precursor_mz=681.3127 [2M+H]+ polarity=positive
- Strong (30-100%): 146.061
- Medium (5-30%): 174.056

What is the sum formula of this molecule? C18H20N4O3
Translate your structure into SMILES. C1(NC(=O)CN2Cc3ccccc3C2=O)CCCC1Oc1cn[nH]c1
Which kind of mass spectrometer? Bruker timsTOF Pro 2
Collision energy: 60 eV
CCS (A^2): 247.1
